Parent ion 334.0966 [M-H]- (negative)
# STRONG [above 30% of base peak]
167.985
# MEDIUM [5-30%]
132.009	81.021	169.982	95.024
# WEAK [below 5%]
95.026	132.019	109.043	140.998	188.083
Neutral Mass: 335.1037
Candidate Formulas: C16H18ClN3O3 (+0.6 ppm), C14H14FN5O4 (+2.7 ppm), C9H20F2N3O6P (-5.7 ppm), C11H24ClFNO5P (-7.7 ppm); 71 CHNOPSFCl formulas within 10 ppm
Formula: C16H18ClN3O3
Smiles: CC(C)COc1ccc(NC(=O)Cn2cccnc2=O)cc1Cl
Instrument: Bruker timsTOF Pro 2
Collision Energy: 60 eV
Ccs: 186.4
